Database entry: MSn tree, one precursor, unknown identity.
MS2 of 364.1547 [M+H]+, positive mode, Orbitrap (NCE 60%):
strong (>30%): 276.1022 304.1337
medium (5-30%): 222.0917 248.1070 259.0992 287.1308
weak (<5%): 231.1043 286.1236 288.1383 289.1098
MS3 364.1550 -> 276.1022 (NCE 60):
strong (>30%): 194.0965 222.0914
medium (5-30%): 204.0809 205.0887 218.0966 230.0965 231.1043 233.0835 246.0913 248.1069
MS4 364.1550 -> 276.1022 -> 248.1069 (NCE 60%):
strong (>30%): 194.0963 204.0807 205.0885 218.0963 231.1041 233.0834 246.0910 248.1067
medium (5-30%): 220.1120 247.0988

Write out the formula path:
C22H22NO4+ -(C4H8O2)-> C18H14NO2+ -(CO)-> C17H14NO+
- Based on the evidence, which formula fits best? C22H21NO4
- SMILES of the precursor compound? COC(=O)C(O)c1c(C)nc2ccccc2c1-c1ccc2c(c1)CCCO2
